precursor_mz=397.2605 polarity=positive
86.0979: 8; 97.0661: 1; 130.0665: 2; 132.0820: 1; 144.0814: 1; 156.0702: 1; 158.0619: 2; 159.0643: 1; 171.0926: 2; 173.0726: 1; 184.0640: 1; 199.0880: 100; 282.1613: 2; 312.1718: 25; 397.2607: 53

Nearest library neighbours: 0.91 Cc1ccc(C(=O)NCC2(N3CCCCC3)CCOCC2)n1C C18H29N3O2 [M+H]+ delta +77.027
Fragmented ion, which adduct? [M+H]+
Candidate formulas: C23H32N4O2 (+1.8 ppm), C19H37FO7 (+2.3 ppm), C17H37FN4O3S (-9.6 ppm); 43 CHNOPSFCl formulas within 10 ppm
Elemental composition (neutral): C23H32N4O2
Output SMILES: Cc1ccccc1-n1ncc(C(=O)NCC2(N3CCCCC3)CCOCC2)c1C
Which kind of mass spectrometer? Bruker timsTOF Pro 2
Collision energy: stepped 20/40/60 eV
CCS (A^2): 203.1
